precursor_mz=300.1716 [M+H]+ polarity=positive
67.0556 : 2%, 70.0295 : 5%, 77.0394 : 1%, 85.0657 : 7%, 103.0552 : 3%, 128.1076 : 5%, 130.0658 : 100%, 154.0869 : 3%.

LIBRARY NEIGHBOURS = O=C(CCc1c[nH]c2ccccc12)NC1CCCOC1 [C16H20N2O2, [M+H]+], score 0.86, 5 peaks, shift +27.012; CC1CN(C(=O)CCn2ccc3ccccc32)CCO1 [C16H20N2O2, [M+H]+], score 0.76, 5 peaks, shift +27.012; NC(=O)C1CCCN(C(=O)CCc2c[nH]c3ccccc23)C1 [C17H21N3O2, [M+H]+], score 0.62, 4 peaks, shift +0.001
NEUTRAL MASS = 299.1634
CANDIDATE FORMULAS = C9H23ClFN7O (+2.2 ppm), C17H21N3O2 (+3.2 ppm), C14H25ClF3N (+5.2 ppm), C9H26ClN7S (-5.2 ppm); 22 CHNOPSFCl formulas within 10 ppm
FORMULA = C17H21N3O2
FRAGMENTS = 130.0658 C9H8N+; 85.0657 C5H9O+; 70.0295 C3H4NO+
GROUPS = urea, benzene ring, indole, morpholine
SMILES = O=C(NCc1cc2ccccc2[nH]1)N1CCOC2(CCC2)C1
INSTRUMENT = Bruker timsTOF Pro 2
COLLISION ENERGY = 40 eV
